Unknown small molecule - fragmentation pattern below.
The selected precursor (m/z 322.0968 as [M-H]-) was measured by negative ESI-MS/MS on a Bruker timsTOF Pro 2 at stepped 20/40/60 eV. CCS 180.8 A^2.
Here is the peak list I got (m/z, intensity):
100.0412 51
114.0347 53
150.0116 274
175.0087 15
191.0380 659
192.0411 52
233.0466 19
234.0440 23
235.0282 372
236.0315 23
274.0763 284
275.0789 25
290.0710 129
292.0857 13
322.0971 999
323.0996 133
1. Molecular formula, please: C15H18ClN3O3
2. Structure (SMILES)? Cc1nn(-c2ccc(Cl)cc2)cc1C(=O)NC(C)(CO)CO
3. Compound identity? 1-(4-chlorophenyl)-N-(1,3-dihydroxy-2-methylpropan-2-yl)-3-methyl-1H-pyrazole-4-carboxamide
